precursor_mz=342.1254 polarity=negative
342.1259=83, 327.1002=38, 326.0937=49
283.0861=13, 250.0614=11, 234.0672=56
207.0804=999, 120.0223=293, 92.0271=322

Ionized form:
[M-H]-
Neutral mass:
343.1321
Formulas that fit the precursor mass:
C21H17N3O2 (+1.7 ppm), C13H21F4N3OS (-4.3 ppm), C14H14FN9O (+6.2 ppm), C12H20F3N3O5 (-8.2 ppm), C13H24ClF2N3OS (+8.8 ppm); 59 CHNOPSFCl formulas within 10 ppm
Suggest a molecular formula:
C21H17N3O2
2D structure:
COc1ccc(C(=O)Nc2c(-c3ccccc3)nc3ccccn23)cc1
MS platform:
Bruker timsTOF Pro 2
Collision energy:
40 eV
Collision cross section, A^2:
188.3
